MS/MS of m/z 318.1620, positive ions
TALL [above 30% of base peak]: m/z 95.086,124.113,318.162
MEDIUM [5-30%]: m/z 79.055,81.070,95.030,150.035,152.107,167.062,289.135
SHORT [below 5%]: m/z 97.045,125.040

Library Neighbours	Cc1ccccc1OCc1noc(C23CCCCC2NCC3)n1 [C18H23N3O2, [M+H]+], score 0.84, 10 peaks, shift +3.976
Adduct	[M+H]+
Formula	C17H20FN3O2
Fragments	289.135 C16H18FN2O2+, 167.062 C8H8FN2O+, 124.113 C8H14N+, 95.086 C7H11+, 95.030 C6H4F+
Smiles	Fc1cccc(OCc2noc(C34CCCCC3CNC4)n2)c1
Instrument	Bruker timsTOF Pro 2
Collision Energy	20/40/60 eV combined
Ccs	170.4
